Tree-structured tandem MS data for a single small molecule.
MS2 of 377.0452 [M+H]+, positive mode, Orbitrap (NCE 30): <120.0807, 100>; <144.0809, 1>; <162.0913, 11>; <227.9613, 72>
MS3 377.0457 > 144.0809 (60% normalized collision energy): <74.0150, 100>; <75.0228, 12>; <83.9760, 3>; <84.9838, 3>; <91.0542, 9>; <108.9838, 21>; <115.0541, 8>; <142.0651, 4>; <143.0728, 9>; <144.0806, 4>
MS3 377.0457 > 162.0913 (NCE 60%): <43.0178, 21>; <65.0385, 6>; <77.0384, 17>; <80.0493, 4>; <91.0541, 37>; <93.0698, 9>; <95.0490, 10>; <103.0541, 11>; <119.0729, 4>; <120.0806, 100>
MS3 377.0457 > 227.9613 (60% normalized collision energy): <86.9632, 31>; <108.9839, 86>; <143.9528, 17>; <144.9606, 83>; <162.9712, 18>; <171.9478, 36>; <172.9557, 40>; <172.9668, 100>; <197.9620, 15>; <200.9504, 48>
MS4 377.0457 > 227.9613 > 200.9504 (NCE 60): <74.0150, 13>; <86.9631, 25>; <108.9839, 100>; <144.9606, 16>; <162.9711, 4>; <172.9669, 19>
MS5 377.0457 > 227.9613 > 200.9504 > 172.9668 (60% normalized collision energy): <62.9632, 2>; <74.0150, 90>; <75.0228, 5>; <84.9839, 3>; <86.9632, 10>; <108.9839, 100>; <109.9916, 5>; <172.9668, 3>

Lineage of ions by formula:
C18H15Cl2N2O3+ -(C8H5Cl2NO3)-> C10H10N+
C18H15Cl2N2O3+ -(C8H3Cl2NO2)-> C10H12NO+
C18H15Cl2N2O3+ -(C9H11NO)-> C9H4Cl2NO2+ -(CHN)-> C8H3Cl2O2+
{"formula": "C18H14Cl2N2O3", "name": "N-[(5,6-dichloro-1,3-dioxo-1,3-dihydro-2H-isoindol-2-yl)methyl]-N-(2-methylphenyl)acetamide", "smiles": "CC(=O)N(CN1C(=O)c2cc(Cl)c(Cl)cc2C1=O)c1ccccc1C"}
